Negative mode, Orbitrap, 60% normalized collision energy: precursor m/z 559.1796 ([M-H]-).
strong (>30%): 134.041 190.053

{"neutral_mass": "560.1871", "candidate_formulas": "C22H36ClF3N4O3S2 (-0.1 ppm), C30H26F2N4O5 (-0.4 ppm), C16H38ClFN6O8S2 (+0.7 ppm), C24H36F4O6S2 (-3.7 ppm), C14H29ClF4N10O7 (+4.2 ppm); 321 CHNOPSFCl formulas within 5 ppm", "formula": "C30H26F2N4O5", "class": "Benzene and substituted derivatives / Anilides", "smiles": "CCOc1cn(-c2ccc(F)cc2C)nc1C(=O)Nc1ccc(Oc2ccnc3cc(OC)c(OC)cc23)c(F)c1"}
